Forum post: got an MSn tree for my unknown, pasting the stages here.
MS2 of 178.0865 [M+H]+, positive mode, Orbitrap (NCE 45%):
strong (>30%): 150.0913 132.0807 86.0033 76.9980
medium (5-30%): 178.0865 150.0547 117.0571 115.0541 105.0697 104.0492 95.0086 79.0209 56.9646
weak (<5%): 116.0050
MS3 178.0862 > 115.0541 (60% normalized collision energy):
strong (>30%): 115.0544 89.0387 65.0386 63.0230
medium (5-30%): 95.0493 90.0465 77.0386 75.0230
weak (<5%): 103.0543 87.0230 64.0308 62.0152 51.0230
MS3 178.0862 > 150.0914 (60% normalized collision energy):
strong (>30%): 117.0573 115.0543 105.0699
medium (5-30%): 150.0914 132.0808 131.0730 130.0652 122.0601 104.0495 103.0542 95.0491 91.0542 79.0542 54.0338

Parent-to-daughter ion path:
C10H12NO2+ -(CH5NO2)-> C9H7+
C10H12NO2+ -(CO)-> C9H12NO+
Question: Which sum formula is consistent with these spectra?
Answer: C10H11NO2
Question: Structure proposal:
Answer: O=C(O)c1ccc2c(n1)CCCC2
